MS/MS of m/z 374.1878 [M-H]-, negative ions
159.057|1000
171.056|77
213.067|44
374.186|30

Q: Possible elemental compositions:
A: C23H25N3O2 (+1.1 ppm), C14H32Cl2FN5O (-4.6 ppm), C21H24F3N3 (+7.6 ppm), C11H31FN7O2PS (-8.2 ppm), C13H29N9S2 (-9.7 ppm); 61 CHNOPSFCl formulas within 10 ppm
Q: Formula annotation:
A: C23H25N3O2
Q: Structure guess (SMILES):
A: c1ccc2c(=O)[nH]c(CCCC(=O)N3Cc4ccccc4CC3CC)nc2c1
Q: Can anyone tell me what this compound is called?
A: 2-[4-(3-ethyl-1,2,3,4-tetrahydroisoquinolin-2-yl)-4-oxobutyl]-3,4-dihydroquinazolin-4-one
Q: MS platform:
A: Bruker timsTOF Pro 2
Q: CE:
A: 40 eV
Q: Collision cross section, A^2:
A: 193.8
